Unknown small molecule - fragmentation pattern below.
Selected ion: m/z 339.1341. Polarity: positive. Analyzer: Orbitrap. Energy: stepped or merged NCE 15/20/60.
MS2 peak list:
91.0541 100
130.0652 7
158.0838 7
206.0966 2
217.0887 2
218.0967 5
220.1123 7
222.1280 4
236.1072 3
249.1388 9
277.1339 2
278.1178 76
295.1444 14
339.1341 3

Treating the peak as [M+H]+ leaves a neutral of 339.1341 - 1.0073 = 338.1268 Da.
37 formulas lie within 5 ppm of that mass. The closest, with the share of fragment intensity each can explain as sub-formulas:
C10H20FN6O4P +0.2 ppm, 97%
C19H18N2O4 +0.5 ppm, 100%
C9H16F2N8O4 +1.7 ppm, 97%
The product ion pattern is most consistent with C19H18N2O4 (mass error +0.5 ppm, RDBE 12).
Breaking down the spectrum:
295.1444 C18H19N2O2+, loss of carbon dioxide (CO2)
278.1178 C18H16NO2+, loss of CH3NO2
249.1388 C17H17N2+, loss of C2H2O4
130.0652 C9H8N+, loss of C10H11NO4; indolylmethyl (quinolinium)
91.0541 C7H7+, loss of C12H12N2O4; benzyl/tropylium
Class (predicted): Indoles and derivatives / Indolyl carboxylic acids and derivatives
Compound: (2S)-3-indol-3-yl-2-[(phenylmethoxy)carbonylamino]propanoic acid. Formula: C19H18N2O4. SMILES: O=C(NC(Cc1c[nH]c2ccccc12)C(=O)O)OCc1ccccc1.
